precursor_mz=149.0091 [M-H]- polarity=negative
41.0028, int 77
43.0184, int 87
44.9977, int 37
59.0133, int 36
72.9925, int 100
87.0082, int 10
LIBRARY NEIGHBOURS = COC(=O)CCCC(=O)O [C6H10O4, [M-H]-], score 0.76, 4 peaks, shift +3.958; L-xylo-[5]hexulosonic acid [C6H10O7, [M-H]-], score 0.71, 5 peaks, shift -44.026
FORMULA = C4H6O6
NP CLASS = Fatty acids > Fatty Acids and Conjugates
GROUPS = carboxylic acid; alcohol
NAME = Tartaric acid
SMILES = O=C(O)C(O)C(O)C(=O)O
REPORTED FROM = Punica granatum, Vitis vinifera and 4 more
INSTRUMENT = Orbitrap ID-X
COLLISION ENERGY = NCE 60
